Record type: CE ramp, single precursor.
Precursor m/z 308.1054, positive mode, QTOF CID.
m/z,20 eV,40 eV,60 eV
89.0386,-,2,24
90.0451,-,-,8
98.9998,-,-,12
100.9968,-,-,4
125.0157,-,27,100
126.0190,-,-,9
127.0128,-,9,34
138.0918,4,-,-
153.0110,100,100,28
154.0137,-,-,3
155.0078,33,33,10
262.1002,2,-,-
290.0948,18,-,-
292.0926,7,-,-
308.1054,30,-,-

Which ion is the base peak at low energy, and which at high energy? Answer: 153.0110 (C8H6ClO+) and 125.0157 (C7H6Cl+), respectively.
Question: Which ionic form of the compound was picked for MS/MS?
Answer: [M+H]+
Question: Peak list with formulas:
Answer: 290.0948 C16H17ClNO2+, 153.0110 C8H6ClO+, 125.0157 C7H6Cl+, 89.0386 C7H5+
Question: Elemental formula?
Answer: C16H18ClNO3
Question: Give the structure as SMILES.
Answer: Cc1cc(Cl)ccc1C(=O)N1CCC2(CC1)CC2C(=O)O
